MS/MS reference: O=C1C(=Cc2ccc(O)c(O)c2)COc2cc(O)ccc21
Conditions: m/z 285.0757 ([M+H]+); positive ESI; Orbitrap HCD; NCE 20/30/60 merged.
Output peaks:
91.0540	15	C7H7+
103.0540	22	C8H7+
137.0232	31	C7H5O3+
147.0438	85	C9H7O2+
175.0390	36	C10H7O3+
193.0495	80	C10H9O4+
267.0652	13	C16H11O4+
285.0757	100	C16H13O5+
